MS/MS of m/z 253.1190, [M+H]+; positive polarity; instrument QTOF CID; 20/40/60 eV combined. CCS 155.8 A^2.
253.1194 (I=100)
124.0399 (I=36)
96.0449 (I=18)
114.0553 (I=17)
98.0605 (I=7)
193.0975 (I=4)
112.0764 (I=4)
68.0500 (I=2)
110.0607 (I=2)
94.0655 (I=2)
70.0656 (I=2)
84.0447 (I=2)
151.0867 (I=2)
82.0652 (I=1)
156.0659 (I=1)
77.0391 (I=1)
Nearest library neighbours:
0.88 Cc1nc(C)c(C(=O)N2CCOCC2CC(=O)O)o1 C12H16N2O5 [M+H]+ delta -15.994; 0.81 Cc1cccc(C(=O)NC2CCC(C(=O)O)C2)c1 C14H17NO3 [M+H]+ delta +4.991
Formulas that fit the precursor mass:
C9H17FN2O5 (-1.7 ppm), C12H16N2O4 (+2.8 ppm), C10H21O5P (-3.7 ppm), C10H21FN2S2 (-5.1 ppm), C7H17ClN6O2 (+6.2 ppm); 15 CHNOPSFCl formulas within 10 ppm
What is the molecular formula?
C12H16N2O4
Neutral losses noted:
C2H4O2 (acetic acid) to 193.0975
Annotation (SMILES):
Cc1nc(C)c(C(=O)N(CCC(=O)O)C2CC2)o1
